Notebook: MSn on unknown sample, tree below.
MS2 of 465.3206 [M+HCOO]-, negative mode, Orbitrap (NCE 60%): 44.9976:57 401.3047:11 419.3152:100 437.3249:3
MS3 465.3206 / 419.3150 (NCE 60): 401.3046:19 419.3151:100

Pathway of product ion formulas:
C27H45O6-, minus CH2O2 gives C26H43O4-
Question: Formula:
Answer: C26H44O4
Question: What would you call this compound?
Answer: Obeticholic acid
Question: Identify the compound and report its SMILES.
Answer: CCC1C(O)C2C3CCC(C(C)CCC(=O)O)C3(C)CCC2C2(C)CCC(O)CC12
